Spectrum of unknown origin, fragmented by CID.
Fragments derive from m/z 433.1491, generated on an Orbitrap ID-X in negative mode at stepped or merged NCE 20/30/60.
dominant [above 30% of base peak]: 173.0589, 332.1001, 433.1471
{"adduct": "[M-H]-", "neutral_mass": "434.1566", "formula": "C21H21F3N4O3", "rdbe": "12", "groups": "amide, alcohol, aniline nitrogen, benzene ring, trifluoromethyl", "smiles": "c1ccc(C(F)(F)F)cc1CNc1ccc2nc(C)c(=O)n(CCNC(=O)CO)c2c1"}
